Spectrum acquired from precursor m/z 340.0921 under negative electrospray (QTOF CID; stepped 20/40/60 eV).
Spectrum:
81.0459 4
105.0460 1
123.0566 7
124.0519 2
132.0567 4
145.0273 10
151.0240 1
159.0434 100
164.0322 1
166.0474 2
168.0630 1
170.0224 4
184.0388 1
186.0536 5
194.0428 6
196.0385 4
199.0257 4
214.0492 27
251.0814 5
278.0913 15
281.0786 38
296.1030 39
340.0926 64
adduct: [M-H]-
fragments: 296.1030 C14H13F3N3O-, 278.0913 C14H11F3N3-, 214.0492 C10H7F3NO-, 194.0428 C10H6F2NO-, 186.0536 C9H7F3N-, 159.0434 C8H6F3-, 145.0273 C7H4F3-, 123.0566 C6H7N2O-
formula: C15H14F3N3O3
rdbe: 9
smiles: Cn1nccc1C(=O)N(CC(=O)O)Cc1ccc(C(F)(F)F)cc1
